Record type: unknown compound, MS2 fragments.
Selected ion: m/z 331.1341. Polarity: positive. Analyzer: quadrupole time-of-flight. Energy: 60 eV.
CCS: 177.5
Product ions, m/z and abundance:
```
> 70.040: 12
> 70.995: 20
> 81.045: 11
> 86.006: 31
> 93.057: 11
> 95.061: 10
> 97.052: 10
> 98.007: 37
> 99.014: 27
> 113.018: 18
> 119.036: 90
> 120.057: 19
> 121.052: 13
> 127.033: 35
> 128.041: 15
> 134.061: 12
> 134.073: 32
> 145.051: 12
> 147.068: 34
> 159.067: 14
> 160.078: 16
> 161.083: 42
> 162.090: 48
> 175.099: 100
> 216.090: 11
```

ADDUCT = [M+H]+
FORMULA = C15H18N6OS
SMILES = O=C(c1cc(C(C)(C)C)n2ncnc2n1)N(C)Cc1ccns1
NAME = 7-tert-butyl-N-methyl-N-[(1,2-thiazol-5-yl)methyl]-[1,2,4]triazolo[1,5-a]pyrimidine-5-carboxamide
